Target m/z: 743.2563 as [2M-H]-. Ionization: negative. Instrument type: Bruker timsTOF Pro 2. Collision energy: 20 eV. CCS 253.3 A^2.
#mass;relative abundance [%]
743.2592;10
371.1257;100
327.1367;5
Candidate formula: C19H20N2O6
Which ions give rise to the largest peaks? 371.1257 C19H19N2O6-, 327.1367 C18H19N2O4-
Proposed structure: COc1ccc(CN2CC(C(=O)NCc3ccc(C(=O)O)o3)CC2=O)cc1
